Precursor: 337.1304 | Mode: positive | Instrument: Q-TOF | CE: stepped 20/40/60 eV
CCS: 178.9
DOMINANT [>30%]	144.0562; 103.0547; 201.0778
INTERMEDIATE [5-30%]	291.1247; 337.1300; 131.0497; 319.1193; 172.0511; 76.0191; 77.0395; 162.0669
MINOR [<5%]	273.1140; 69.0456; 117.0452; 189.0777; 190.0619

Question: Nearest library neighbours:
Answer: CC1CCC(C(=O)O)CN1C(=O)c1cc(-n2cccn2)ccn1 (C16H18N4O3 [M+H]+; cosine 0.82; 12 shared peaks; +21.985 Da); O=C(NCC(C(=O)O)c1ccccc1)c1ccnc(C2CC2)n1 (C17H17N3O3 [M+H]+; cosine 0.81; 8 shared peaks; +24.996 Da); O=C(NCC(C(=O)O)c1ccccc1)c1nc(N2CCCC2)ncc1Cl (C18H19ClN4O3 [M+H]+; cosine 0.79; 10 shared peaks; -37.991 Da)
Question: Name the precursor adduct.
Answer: [M+H]+
Question: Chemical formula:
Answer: C18H16N4O3
Question: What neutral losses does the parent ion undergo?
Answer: H2O (water) to 319.1193, CH2O2 (formic acid (or H2O + CO)) to 291.1247
Question: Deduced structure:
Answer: C(CNC(=O)c1cc(-n2cccn2)ccn1)(C(=O)O)c1ccccc1
